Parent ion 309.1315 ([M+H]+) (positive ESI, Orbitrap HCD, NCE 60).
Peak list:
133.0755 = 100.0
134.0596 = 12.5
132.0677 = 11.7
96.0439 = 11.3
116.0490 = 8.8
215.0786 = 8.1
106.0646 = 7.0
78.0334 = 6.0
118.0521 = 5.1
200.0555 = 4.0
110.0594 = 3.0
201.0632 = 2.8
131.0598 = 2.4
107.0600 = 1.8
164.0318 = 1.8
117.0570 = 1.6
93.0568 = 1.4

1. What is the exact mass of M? 308.1249
2. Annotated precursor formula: C15H16F3N4+
3. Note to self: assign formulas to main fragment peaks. 215.0786 C10H10F3N2+, 200.0555 C9H7F3N2+, 133.0755 C8H9N2+, 132.0677 C8H8N2+, 118.0521 C7H6N2+, 116.0490 C8H6N+, 106.0646 C7H8N+, 78.0334 C5H4N+
4. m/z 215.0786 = C10H10F3N2+
5. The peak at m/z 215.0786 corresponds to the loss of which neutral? C5H6N2
6. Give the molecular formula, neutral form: C15H15F3N4
7. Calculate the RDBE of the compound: 9
8. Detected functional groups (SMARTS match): aniline nitrogen, pyridine, trifluoromethyl
9. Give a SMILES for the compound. CN(c1ccc(C(F)(F)F)cn1)C1CN(c2ccccn2)C1
10. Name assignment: N-methyl-N-[1-(pyridin-2-yl)azetidin-3-yl]-5-(trifluoromethyl)pyridin-2-amine
